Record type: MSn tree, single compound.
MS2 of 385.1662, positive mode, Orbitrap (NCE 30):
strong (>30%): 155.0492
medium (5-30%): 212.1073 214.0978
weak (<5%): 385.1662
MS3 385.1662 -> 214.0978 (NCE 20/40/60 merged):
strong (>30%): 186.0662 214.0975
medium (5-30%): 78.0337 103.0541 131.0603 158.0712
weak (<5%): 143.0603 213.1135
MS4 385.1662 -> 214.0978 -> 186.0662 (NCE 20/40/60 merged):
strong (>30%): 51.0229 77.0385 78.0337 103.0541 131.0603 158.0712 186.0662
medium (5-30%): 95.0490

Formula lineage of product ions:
C23H21N4O2+ -(C11H9NO)-> C12H12N3O+ -(C2H4)-> C10H8N3O+
1. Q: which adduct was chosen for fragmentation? [M+H]+
2. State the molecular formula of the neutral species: C23H20N4O2
3. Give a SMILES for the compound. O=C(NCCCn1nc(-c2ccncc2)ccc1=O)c1ccc2ccccc2c1
